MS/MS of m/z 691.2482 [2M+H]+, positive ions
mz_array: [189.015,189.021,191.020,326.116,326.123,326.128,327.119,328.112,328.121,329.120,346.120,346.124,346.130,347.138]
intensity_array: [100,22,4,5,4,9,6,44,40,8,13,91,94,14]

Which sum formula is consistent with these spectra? C16H18F3NO4
Which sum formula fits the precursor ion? C32H37F6N2O8+
Which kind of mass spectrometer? Bruker timsTOF Pro 2
CE: 40 eV
Collision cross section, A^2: 234.5
